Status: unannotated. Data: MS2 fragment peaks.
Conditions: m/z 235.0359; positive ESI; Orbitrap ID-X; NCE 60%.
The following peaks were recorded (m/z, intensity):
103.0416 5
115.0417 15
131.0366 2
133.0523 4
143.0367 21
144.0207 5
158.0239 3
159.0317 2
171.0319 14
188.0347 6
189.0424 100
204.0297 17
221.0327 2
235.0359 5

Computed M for [M+H]+: 235.0359 - 1.0073 = 234.0286
Entry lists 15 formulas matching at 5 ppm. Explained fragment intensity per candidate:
C5H9F3N2O3S +0.1 ppm, 13%
C10H6N2O5 +4.1 ppm, 100%
C8H11FN2OS2 -4.5 ppm, 18%
C8H8F2N2O2S +5.0 ppm, 77%
Checked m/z 143.0367 again - fits C9H5NO+ under C10H6N2O5, nothing fits under C8H8F2N2O2S.
Fragments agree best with C10H6N2O5, which has 9 rings plus double bonds and a +4.1 ppm error.
With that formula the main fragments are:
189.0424 C10H7NO3+, loss of a nitro radical (NO2)
188.0347 C10H6NO3+, loss of HNO2
171.0319 C10H5NO2+, loss of H2NO3
143.0367 C9H5NO+, loss of CH2NO4
115.0417 C8H5N+, loss of C2H2NO5
Formula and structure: C10H6N2O5; O=C(O)c1c[nH]c2c([N+](=O)[O-])cccc2c1=O
